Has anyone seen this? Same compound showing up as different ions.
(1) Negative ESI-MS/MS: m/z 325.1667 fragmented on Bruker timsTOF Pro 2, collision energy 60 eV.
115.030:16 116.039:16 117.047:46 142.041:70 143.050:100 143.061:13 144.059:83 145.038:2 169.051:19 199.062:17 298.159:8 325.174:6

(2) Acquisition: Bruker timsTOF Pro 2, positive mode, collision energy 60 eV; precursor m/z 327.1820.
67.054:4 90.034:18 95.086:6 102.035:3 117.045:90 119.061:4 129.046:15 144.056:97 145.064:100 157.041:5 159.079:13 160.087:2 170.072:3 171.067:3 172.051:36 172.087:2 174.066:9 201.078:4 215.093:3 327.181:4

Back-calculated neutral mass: 326.1740 from 325.1667 as [M-H]-, 326.1747 from 327.1820 as [M+H]+.
Formula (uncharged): C18H22N4O2. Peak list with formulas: from the [M+H]+ precursor, 174.066 C9H8N3O+, 172.051 C9H6N3O+, 144.056 C8H6N3+, 129.046 C8H5N2+, 95.086 C7H11+. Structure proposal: Nc1ncnc2cc(C(=O)N3CCOCC4(CCCC4)C3)ccc12.
